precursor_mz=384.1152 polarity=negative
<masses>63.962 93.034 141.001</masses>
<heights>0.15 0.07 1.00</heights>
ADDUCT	[M+Cl]-
FORMULA	C17H23N3O3S
FRAGMENTS	63.962 O2S-
GROUPS	amide; sulfone; benzene ring; pyrazole
SMILES	CC(C)n1nc(C)cc1NC(=O)CCCS(=O)(=O)c1ccccc1
INSTRUMENT	Orbitrap ID-X
COLLISION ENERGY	60% (normalized)
